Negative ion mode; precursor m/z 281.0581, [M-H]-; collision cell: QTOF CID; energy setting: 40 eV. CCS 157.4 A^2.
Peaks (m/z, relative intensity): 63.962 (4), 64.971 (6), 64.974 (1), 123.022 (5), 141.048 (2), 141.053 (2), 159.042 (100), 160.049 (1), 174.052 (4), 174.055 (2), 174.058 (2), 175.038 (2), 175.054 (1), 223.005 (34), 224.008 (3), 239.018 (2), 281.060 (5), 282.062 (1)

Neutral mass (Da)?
282.0650
What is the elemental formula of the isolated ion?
C10H12F3N2O2S-
Main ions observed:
223.005 C8H6F3O2S-, 159.042 C8H6F3-, 123.022 C2H7N2O2S-, 64.971 HO2S-, 63.962 O2S-
Single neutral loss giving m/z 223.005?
C2H6N2
Provide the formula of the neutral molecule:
C10H13F3N2O2S
Connectivity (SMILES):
Cc1ccc(S(=O)(=O)NCCN)cc1C(F)(F)F
